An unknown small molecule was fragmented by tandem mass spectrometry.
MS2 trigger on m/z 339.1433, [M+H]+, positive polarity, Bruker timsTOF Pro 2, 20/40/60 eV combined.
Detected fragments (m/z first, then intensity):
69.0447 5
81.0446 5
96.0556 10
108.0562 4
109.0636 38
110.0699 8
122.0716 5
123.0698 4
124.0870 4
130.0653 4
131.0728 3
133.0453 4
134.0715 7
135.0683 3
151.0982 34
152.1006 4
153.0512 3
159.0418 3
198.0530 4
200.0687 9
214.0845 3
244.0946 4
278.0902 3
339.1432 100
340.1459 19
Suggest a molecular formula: C16H17F3N4O. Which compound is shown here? 2-({2-[4-(trifluoromethyl)phenyl]morpholin-4-yl}methyl)pyrimidin-4-amine. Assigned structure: Nc1ccnc(CN2CCOC(c3ccc(C(F)(F)F)cc3)C2)n1.
